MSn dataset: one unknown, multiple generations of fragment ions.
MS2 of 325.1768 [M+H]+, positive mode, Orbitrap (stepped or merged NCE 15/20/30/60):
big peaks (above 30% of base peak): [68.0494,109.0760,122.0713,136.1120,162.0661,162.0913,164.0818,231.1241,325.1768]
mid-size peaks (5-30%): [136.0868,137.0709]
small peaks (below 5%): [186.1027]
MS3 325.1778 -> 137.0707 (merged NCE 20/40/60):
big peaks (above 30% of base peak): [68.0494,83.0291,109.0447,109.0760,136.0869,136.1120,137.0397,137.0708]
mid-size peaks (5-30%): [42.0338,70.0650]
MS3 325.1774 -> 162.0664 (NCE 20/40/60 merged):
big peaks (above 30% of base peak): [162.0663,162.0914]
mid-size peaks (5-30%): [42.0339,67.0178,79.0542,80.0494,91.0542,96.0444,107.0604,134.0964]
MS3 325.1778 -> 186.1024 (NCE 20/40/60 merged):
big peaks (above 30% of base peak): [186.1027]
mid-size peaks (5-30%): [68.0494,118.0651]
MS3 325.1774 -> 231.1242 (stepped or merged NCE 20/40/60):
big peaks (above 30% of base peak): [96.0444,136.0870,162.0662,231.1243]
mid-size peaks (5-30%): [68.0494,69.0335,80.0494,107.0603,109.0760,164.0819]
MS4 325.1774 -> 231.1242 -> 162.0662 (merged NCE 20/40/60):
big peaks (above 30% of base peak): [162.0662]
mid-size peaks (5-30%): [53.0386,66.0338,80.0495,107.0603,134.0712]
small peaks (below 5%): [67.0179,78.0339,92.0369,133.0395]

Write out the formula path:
C17H21N6O+ -(C9H13N3)-> C8H8N3O+
C17H21N6O+ -(C5H6N2)-> C12H15N4O+ -(C4H7N)-> C8H8N3O+
Formula: C17H20N6O
Smiles: Cc1c(C(=O)N2CC3C4C=CC(C4)C3C2)nnn1-c1cnn(C)c1
